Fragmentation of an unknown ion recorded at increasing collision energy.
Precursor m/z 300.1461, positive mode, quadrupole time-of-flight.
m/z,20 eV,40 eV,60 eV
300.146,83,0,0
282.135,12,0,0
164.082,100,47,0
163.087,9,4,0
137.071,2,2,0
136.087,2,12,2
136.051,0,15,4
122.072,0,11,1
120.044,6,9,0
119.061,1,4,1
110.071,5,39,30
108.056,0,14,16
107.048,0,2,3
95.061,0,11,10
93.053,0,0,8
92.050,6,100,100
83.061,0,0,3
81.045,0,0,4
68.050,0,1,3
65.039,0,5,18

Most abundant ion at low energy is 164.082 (C8H10N3O+); at high energy it is 92.050 (C6H6N+).
What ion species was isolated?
[M+H]+
Exercise: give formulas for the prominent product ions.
282.135 C15H16N5O+, 164.082 C8H10N3O+, 136.087 C7H10N3+, 136.051 C6H6N3O+, 122.072 C6H8N3+, 110.071 C5H8N3+, 108.056 C5H6N3+, 95.061 C5H7N2+
Proposed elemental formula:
C15H17N5O2
Assigned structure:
c1(C)cccc(C(=O)NC2CCN(c3cnn(C)c3)C2=O)n1
Name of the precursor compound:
6-methyl-N-[1-(1-methyl-1H-pyrazol-4-yl)-2-oxopyrrolidin-3-yl]pyridine-2-carboxamide
